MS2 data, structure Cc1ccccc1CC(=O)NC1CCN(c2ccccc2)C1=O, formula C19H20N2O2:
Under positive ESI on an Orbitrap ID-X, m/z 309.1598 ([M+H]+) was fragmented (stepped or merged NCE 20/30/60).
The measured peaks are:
mz = { 44.0493, 104.0492, 105.0696, 106.0648, 132.0806, 160.0755, 177.1021, 291.1494, 309.1600 };
intensity = { 3, 3, 43, 77, 3, 12, 100, 7, 11 };
ann = ["C2H6N+", "C7H6N+", "C8H9+", "C7H8N+", "C9H10N+", "C10H10NO+", "C10H13N2O+", "C19H19N2O+", "C19H21N2O2+"]
